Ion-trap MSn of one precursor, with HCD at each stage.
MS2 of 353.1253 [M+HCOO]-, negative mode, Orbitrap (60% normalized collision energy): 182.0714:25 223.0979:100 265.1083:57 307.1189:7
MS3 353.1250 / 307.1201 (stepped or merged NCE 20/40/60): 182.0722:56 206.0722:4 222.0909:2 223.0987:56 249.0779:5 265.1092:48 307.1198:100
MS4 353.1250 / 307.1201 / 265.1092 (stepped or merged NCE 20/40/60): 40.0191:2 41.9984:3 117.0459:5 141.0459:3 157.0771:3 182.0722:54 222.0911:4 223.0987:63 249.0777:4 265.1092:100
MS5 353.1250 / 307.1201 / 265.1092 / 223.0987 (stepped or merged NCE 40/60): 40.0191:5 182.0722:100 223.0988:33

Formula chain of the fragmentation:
C18H17N4O4-, minus CH2O2 gives C17H15N4O2-, minus C2H2O gives C15H13N4O-, minus C2H2O gives C13H11N4-
Question: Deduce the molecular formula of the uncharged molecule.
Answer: C17H16N4O2
Question: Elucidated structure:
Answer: CC(=O)Nc1cc(NC(C)=O)cc(-c2nc3ccccc3[nH]2)c1
